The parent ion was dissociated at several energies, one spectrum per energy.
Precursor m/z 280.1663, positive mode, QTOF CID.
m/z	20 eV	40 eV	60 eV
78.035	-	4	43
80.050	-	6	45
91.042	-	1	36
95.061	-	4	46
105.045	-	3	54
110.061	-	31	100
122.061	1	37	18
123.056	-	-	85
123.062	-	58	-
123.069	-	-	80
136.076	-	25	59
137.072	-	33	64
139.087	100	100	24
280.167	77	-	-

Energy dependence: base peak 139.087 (C7H11N2O+) at low CE -> 110.061 (C6H8NO+) at high CE.
- Ion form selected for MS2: [M+H]+
- Propose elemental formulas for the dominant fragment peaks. 139.087 C7H11N2O+; 137.072 C7H9N2O+; 123.069 C7H9NO+; 123.056 C6H7N2O+; 122.061 C7H8NO+; 110.061 C6H8NO+; 105.045 C6H5N2+; 95.061 C5H7N2+
- What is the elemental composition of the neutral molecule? C14H21N3O3
- What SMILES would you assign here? COc1cc(CNC(=O)CNC(=O)C(C)(C)C)ccn1
- Name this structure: N-({[(2-methoxypyridin-4-yl)methyl]carbamoyl}methyl)-2,2-dimethylpropanamide
